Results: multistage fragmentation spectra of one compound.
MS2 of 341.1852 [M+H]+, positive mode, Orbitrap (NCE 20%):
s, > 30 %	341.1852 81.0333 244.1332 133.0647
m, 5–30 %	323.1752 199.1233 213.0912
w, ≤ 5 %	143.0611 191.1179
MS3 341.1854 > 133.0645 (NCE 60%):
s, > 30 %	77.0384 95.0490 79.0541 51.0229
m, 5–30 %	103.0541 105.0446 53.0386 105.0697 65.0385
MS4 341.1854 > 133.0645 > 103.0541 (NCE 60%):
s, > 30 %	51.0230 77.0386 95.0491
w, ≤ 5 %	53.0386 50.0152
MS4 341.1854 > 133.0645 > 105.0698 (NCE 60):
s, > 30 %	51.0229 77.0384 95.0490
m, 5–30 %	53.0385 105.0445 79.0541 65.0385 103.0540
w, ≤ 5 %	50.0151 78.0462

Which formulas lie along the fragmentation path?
C20H25N2O3+ -(C11H16N2O2)-> C9H9O+ -(CH2O)-> C8H7+
C20H25N2O3+ -(C11H16N2O2)-> C9H9O+ -(CO)-> C8H9+
Formula: C20H24N2O3
Smiles: Cc1cc(C)cc(C(=O)N2CCCC(C(=O)NCc3ccco3)C2)c1
Name: 1-(3,5-DIMETHYLBENZOYL)-N-[(FURAN-2-YL)METHYL]PIPERIDINE-3-CARBOXAMIDE
